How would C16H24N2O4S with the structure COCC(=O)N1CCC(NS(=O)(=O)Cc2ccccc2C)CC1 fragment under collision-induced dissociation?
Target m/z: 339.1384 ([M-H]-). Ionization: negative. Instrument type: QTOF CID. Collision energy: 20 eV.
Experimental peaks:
[171.114,2%][C8H15N2O2-] [216.058,4%][C8H12N2O3S-] [234.068,19%][C8H14N2O4S-] [235.076,80%][C8H15N2O4S-] [267.118,3%][C13H19N2O2S-] [339.139,100%][C16H23N2O4S-]
Ion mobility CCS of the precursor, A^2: 182.4
